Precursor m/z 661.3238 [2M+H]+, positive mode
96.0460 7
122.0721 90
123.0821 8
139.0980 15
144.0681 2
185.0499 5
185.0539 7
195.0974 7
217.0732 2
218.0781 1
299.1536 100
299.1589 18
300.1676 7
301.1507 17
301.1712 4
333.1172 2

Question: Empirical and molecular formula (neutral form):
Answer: C18H22N2O4
Question: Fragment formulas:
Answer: 123.0821 C8H11O+, 96.0460 C5H6NO+
Question: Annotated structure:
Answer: COc1ccc(C2CCCN2C(=O)NCc2ccoc2)cc1OC
Question: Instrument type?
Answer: Bruker timsTOF Pro 2
Question: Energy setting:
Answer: 60 eV
Question: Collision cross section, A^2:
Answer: 245.9
